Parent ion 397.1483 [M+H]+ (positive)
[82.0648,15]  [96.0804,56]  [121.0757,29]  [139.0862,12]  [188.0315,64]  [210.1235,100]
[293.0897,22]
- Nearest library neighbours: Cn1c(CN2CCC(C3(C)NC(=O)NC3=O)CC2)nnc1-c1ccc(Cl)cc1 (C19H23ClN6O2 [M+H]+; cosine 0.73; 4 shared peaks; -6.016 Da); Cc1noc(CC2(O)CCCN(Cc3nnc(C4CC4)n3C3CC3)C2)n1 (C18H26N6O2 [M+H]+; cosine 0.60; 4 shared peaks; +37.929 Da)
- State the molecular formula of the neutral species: C18H19F3N4O3
- Major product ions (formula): 210.1235 C10H16N3O2+; 188.0315 C8H5F3NO+; 139.0862 C7H11N2O+; 121.0757 C7H9N2+; 96.0804 C6H10N+
- Annotation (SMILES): COCc1nnc(C23CCC2CCN3C(=O)Cc2cc(C(F)(F)F)ccn2)o1
- Instrument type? Orbitrap ID-X
- Which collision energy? 30% (normalized)
